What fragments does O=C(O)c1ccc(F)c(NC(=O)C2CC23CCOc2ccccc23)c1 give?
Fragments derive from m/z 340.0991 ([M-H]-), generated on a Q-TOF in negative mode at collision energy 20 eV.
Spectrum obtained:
strong (>30%): 340.0986 [C19H15FNO4-] 296.1080 [C18H15FNO2-] 110.0404 [C6H5FN-]
medium (5-30%): 320.0928 [C19H14NO4-] 276.1033 [C18H14NO2-] 185.0611 [C12H9O2-]
weak (<5%): 118.0291 [C7H4NO-] 154.0302 [C10H4NO-]
